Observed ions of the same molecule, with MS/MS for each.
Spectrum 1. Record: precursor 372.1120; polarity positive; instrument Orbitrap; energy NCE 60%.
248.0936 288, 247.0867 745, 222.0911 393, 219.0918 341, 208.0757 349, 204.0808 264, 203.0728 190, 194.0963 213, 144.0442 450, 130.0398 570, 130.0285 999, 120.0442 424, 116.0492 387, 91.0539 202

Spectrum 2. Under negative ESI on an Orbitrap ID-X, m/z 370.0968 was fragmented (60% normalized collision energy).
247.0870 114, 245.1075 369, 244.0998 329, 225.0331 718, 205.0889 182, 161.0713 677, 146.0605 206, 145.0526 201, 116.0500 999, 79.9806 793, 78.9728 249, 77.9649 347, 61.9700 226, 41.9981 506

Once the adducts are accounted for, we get 371.1047 from 372.1120 as [M+H]+; 371.1041 from 370.0968 as [M-H]-.
formula	C17H17N5O3S
fragments	from the [M-H]- precursor, 225.0331 C9H9N2O3S-, 116.0500 C8H6N-, 79.9806 H2NO2S-, 77.9649 NO2S-, 41.9981 CNO-
smiles	Cc1cc(S(N)(=O)=O)cc(NC(=O)c2cccc(-n3ccnn3)c2)c1C
